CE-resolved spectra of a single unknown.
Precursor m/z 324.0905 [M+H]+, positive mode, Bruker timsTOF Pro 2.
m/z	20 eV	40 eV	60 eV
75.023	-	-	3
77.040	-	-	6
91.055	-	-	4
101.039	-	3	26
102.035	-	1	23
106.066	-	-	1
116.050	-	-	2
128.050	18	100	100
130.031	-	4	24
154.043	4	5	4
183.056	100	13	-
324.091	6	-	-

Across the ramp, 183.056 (C11H7N2O+) is the base peak at the low end and 128.050 (C9H6N+) at the high end.
Question: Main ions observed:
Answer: 183.056 C11H7N2O+; 128.050 C9H6N+; 102.035 C7H4N+; 101.039 C8H5+
Question: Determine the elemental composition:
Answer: C18H14ClN3O
Question: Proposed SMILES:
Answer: Cc1ccc(NCc2ncc(-c3ccc(C#N)cc3)o2)c(Cl)c1
